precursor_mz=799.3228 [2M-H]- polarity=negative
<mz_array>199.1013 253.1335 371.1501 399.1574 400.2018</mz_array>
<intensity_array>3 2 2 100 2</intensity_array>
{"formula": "C22H20N6O2", "fragments": "399.1574 C22H19N6O2-", "smiles": "O=C(NC1CCCN(C(=O)c2cnc3[nH]nnc3c2)C1)c1ccc2ccccc2c1", "instrument": "Bruker timsTOF Pro 2", "collision_energy": "60 eV", "ccs": "276.4"}
